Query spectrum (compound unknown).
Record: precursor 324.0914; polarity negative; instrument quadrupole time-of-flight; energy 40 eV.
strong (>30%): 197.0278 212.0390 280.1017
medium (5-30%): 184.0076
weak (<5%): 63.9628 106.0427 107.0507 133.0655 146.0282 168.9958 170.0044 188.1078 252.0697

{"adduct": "[M-H]-", "neutral_mass": "325.0984", "precursor_ion": "C15H18NO5S-", "fragments": "280.1017 C14H18NO3S-, 212.0390 C9H10NO3S-, 197.0278 C9H9O3S-", "neutral_losses": "CO2 (carbon dioxide) to 280.1017", "formula": "C15H19NO5S", "rdbe": "7", "groups": "carboxylic acid, sulfonamide, benzene ring, piperidine", "smiles": "O=C(O)C1CCCN(S(=O)(=O)c2ccc3c(c2)CCCO3)C1"}
